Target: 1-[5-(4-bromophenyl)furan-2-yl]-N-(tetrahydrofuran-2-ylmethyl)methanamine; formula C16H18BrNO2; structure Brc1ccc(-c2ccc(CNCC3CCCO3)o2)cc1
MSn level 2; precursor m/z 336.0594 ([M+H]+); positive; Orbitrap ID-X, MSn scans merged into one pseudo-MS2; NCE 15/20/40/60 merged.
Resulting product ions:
# High (> 30 %)
128.062 [C10H8+]	234.975 [C11H8BrO+]
# Mid (5–30 %)
78.046 [C6H6+]	102.046	156.057 [C11H8O+]	182.944
# Low (≤ 5 %)
51.023 [C4H3+]	76.031 [C6H4+]	79.018 [C5H3O+]	127.054 [C10H7+]	172.960
